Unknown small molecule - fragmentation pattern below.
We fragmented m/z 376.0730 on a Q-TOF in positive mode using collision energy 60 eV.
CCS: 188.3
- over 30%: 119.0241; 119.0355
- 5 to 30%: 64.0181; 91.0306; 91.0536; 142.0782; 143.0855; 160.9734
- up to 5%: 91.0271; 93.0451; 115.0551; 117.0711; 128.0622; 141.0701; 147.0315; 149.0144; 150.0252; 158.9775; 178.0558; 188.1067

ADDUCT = [M+H]+
FORMULA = C17H15Cl2N5O
GROUPS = amide; benzene ring; pyridine; piperidine; aryl chloride
SMILES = O=C(c1ccc2[nH]nnc2n1)N1CCC(c2c(Cl)cccc2Cl)CC1
